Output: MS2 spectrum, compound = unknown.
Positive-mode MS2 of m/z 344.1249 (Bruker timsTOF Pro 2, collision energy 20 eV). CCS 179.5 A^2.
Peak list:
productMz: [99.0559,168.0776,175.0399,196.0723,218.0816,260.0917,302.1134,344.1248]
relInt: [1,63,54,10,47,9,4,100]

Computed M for [M+H]+: 344.1249 - 1.0073 = 343.1176
10 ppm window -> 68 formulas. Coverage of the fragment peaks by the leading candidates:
C10H17N9O3S +0.3 ppm, 100%
C8H19F2N9S2 +1.0 ppm, 100%
C17H17N3O5 +2.3 ppm, 100%
C12H18ClN7O3 +4.8 ppm, 100%
Tie-break: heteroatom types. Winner C17H17N3O5 (+2.3 ppm, RDBE 11); runner-up C10H17N9O3S needs more element kinds.
Consistent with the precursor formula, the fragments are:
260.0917 C14H14NO4+, loss of C3H4N2O
218.0816 C12H12NO3+, loss of C5H6N2O2
196.0723 C8H10N3O3+, loss of C9H8O2
175.0399 C10H7O3+, loss of C7H11N3O2
168.0776 C7H10N3O2+, loss of C10H8O3
Substructures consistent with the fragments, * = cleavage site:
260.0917 *C1CN(C(=O)c2cc3cccc(OC)c3o2)CCO1
196.0723 *C(=O)N1CCOC(c2nnc(C)o2)C1
175.0399 *C(=O)c1cc2cccc(OC)c2o1
168.0776 *N1CCOC(c2nnc(C)o2)C1
All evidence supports C17H17N3O5 with the connectivity COc1cccc2cc(C(=O)N3CCOC(c4nnc(C)o4)C3)oc12.
Configuration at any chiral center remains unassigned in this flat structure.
